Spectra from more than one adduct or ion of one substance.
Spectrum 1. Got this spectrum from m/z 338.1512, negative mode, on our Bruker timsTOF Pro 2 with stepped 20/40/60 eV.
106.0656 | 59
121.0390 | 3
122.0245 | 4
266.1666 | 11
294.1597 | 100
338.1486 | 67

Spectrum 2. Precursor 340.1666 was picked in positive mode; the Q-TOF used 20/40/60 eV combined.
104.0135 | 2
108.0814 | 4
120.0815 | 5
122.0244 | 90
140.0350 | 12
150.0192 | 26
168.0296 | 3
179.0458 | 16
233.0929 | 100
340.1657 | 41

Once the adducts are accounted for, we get 339.1585 from 338.1512 as [M-H]-, 339.1593 from 340.1666 as [M+H]+.
Question: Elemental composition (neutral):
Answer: C19H21N3O3
Question: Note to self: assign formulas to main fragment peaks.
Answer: from the [M-H]- precursor, 294.1597 C18H20N3O-; 266.1666 C17H20N3-; 122.0245 C6H4NO2-; 106.0656 C7H8N-
Question: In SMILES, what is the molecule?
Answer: CN(c1ccccc1)C1CCN(C(=O)c2ccnc(C(=O)O)c2)CC1
